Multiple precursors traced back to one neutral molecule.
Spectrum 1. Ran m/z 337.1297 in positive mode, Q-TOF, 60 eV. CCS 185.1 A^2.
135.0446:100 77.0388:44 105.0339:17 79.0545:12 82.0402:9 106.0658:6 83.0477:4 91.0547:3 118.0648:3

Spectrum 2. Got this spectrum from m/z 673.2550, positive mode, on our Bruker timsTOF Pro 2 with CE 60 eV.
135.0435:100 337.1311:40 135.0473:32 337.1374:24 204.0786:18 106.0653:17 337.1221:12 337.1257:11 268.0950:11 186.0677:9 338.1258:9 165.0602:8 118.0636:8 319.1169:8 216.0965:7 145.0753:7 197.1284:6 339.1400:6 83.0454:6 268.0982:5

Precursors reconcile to 336.1224 from 337.1297 as [M+H]+, 336.1239 from 673.2550 as [2M+H]+.
Formula	C18H16N4O3
Fragments	from the [2M+H]+ precursor, 337.1311 C18H17N4O3+, 186.0677 C10H8N3O+, 135.0435 C8H7O2+, 118.0636 C8H8N+, 106.0653 C7H8N+
Smiles	O=C(Cn1cncn1)N(Cc1ccc2c(c1)OCO2)c1ccccc1
